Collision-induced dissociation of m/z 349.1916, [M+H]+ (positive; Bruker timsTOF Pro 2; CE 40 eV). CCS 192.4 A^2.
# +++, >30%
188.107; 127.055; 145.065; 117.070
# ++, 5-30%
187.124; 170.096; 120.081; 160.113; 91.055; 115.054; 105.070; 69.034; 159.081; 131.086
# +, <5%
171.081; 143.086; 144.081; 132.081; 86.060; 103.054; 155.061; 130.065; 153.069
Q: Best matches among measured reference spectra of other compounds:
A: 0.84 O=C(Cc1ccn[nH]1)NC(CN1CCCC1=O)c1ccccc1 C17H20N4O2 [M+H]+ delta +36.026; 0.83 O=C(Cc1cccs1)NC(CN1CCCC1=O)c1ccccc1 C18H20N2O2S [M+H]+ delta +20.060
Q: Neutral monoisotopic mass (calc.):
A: 348.1838
Q: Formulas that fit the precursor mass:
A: C22H24N2O2 (+1.6 ppm), C19H25FN2O3 (-1.7 ppm), C14H28N4O4S (+3.4 ppm), C14H28F4N2OS (-4.4 ppm), C11H26F2N4O6 (+6.6 ppm); 42 CHNOPSFCl formulas within 10 ppm
Q: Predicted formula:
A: C22H24N2O2
Q: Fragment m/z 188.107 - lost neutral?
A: C10H11NO
Q: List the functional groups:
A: amide; lactam; benzene ring
Q: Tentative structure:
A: O=C(NC(CN1CCCC1=O)c1ccccc1)C1CC1c1ccccc1
